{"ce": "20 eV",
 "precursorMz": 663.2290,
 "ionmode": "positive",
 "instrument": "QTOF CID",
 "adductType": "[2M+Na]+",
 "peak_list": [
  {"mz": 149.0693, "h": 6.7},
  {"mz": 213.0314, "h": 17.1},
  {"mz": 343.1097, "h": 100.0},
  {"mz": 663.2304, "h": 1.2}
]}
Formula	C16H20N2O3S
Smiles	CCCc1nc(CS(=O)(=O)C2CCCc3ccccc32)no1
Name	5-propyl-3-[(1,2,3,4-tetrahydronaphthalene-1-sulfonyl)methyl]-1,2,4-oxadiazole
